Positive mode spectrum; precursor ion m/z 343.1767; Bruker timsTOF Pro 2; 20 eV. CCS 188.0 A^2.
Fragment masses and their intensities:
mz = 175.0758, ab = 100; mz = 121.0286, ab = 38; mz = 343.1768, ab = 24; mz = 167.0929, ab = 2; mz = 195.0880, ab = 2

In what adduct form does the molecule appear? [M+H]+
Which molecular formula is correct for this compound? C18H22N4O3
Fragment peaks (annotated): 175.0758 C11H11O2+, 121.0286 C7H5O2+
Functional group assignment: amide; methoxy; benzene ring; pyrrolidine
Give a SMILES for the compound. COC1CC(c2ncn[nH]2)N(C(=O)c2ccc(OCC3CC3)cc2)C1
